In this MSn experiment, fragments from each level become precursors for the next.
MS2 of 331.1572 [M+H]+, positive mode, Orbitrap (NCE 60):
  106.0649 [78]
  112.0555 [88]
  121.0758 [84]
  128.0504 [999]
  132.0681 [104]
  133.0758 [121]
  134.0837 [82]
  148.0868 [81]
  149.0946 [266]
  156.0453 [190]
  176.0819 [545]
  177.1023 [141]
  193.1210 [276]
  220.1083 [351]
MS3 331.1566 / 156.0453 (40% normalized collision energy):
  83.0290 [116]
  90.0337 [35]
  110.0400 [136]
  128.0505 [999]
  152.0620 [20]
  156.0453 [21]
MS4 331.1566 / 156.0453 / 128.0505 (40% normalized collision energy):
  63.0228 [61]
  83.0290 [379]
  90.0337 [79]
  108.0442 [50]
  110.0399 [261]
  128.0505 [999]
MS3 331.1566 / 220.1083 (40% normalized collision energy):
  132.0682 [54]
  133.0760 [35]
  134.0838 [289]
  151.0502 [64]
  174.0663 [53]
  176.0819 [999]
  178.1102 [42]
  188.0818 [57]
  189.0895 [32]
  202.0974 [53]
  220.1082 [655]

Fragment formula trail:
C17H20FN4O2+, minus C6H6FN gives C11H14N3O2+
Formula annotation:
C17H19FN4O2
SMILES:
Cc1cc(F)cnc1C(=O)NCc1ccnc(N2CCOCC2)c1
